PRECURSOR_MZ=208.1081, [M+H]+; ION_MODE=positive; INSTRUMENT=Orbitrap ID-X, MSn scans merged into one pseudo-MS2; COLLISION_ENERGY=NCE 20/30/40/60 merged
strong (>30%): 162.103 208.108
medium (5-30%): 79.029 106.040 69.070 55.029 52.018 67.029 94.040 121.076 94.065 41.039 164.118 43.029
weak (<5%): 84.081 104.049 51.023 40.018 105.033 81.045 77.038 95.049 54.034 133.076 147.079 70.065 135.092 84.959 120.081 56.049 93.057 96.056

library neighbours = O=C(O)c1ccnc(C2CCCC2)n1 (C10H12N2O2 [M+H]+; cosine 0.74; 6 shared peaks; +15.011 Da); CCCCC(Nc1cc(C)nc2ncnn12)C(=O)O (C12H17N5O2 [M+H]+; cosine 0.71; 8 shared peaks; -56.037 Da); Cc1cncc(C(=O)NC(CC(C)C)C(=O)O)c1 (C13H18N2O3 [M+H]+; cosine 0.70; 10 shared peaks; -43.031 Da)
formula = C10H13N3O2
neutral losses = CH2O2 (formic acid (or H2O + CO)) to 162.103
rdbe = 6
smiles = O=C(O)c1ccnc(N2CCCCC2)n1
name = 2-(piperidin-1-yl)pyrimidine-4-carboxylic acid
